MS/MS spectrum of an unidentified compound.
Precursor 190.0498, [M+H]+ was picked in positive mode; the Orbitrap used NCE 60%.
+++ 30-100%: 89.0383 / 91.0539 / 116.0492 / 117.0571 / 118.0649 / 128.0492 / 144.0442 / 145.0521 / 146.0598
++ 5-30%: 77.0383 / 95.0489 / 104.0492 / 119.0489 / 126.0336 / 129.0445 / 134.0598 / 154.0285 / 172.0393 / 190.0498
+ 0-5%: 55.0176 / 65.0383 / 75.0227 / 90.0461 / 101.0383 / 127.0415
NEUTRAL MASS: 189.0426
PRECURSOR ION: C10H8NO3+
FRAGMENTS: 146.0598 C9H8NO+; 128.0492 C9H6N+; 118.0649 C8H8N+; 117.0571 C8H7N+; 116.0492 C8H6N+
NEUTRAL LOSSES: CO2 (carbon dioxide) to 146.0598
DIAGNOSTIC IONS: 77.0383 = phenyl
FORMULA: C10H7NO3
RDBE: 8
CLASS: Organoheterocyclic compounds > Quinolines and derivatives > Quinoline carboxylic acids
GROUPS: carboxylic acid, phenol, benzene ring, pyridine
SMILES: O=C(O)c1ccc(O)c2ncccc12
